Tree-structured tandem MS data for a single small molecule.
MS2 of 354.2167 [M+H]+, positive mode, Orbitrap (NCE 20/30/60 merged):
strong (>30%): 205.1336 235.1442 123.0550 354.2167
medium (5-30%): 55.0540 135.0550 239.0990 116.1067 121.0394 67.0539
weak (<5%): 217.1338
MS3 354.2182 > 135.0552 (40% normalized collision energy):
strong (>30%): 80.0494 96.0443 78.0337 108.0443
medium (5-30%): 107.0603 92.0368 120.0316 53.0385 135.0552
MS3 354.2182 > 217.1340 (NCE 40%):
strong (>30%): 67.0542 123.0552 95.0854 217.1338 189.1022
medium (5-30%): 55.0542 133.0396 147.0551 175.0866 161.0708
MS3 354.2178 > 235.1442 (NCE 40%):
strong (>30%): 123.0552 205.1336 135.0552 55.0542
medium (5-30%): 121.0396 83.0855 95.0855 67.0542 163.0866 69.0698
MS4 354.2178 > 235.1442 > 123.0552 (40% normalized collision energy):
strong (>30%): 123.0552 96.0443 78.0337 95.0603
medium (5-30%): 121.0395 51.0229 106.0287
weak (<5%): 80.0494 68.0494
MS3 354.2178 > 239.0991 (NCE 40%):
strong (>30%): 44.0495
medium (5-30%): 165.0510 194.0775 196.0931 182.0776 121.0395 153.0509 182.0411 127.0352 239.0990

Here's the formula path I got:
C21H28N3O2+ -(C14H21NO)-> C7H7N2O+
C21H28N3O2+ -(C8H11NO)-> C13H17N2O+
C21H28N3O2+ -(C8H9N)-> C13H19N2O2+ -(C7H12O)-> C6H7N2O+
Determine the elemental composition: C21H27N3O2. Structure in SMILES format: CCC(CC)(CO)CNc1ncccc1C(=O)N1CCc2ccccc21.
